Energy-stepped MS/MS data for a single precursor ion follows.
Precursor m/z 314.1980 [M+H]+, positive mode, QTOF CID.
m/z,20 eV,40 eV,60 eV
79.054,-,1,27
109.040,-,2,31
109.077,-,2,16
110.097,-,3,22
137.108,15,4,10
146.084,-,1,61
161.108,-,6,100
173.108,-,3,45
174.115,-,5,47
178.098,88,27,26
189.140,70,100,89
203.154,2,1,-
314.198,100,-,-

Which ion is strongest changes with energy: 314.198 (C17H24N5O+) at the low end, 161.108 (C10H13N2+) at the high end.
Formula	C17H23N5O
Smiles	COc1ccnc(N2CCCC2c2nc3c(n2C)CCCC3)n1
